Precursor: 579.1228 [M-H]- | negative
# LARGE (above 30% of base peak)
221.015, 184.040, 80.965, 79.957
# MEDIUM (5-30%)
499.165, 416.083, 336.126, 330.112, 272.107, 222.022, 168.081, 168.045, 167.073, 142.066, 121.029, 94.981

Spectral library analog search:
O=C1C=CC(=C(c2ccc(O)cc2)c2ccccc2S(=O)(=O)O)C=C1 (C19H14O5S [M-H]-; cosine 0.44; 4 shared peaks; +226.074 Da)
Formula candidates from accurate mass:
C32H24N2O7S (-0.6 ppm), C33H22F6OS (+0.9 ppm), C33H28ClF3S2 (+4.8 ppm), C16H26ClF4N10O3PS (+4.9 ppm); 449 CHNOPSFCl formulas within 5 ppm
Which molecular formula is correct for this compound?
C32H24N2O7S
Molecular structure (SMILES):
COC(=O)c1ccc(C(=O)Nc2ccc(-c3ccc(C(=O)Nc4cccc5cccc(S(=O)(=O)O)c45)cc3)cc2)cc1
What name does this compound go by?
DRI-C21045
Which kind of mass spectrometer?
Orbitrap ID-X
CE:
NCE 60
